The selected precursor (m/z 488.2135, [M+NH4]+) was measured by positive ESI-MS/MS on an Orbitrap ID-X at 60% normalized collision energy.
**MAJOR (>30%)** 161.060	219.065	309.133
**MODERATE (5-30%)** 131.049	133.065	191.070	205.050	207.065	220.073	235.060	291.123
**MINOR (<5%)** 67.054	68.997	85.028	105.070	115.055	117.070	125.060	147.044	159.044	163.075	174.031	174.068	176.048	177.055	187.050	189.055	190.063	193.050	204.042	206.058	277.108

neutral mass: 470.1788
fragments: 309.133 C16H21O6+, 291.123 C16H19O5+, 220.073 C12H12O4+, 219.065 C12H11O4+, 207.065 C11H11O4+, 205.050 C11H9O4+, 191.070 C11H11O3+, 161.060 C10H9O2+
formula: C22H30O11
groups: alcohol, methoxy, glycoside, benzene ring
smiles: COc1cc2oc(=O)ccc2c(OC)c1CC(O)C(C)(C)OC1OC(CO)C(O)C(O)C1O
reported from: Toddalia asiatica
